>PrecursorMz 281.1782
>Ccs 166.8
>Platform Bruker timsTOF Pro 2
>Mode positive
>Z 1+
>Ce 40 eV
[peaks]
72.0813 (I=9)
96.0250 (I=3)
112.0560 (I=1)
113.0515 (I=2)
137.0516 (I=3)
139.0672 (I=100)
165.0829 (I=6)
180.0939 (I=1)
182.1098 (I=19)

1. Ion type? [M+H]+
2. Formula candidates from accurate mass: C16H25ClN2 (+1.1 ppm), C14H21FN4O (+3.5 ppm), C14H24N4S (-4.4 ppm), C17H20N4 (+7.6 ppm); 14 CHNOPSFCl formulas within 10 ppm
3. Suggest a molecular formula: C14H21FN4O
4. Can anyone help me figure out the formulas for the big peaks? 182.1098 C9H13FN3+; 165.0829 C9H10FN2+; 139.0672 C7H8FN2+; 72.0813 C4H10N+
5. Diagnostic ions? 72.0813 = valine immonium
6. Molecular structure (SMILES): CC(C)C(N)C(=O)N1CCN(c2ccc(F)cn2)CC1
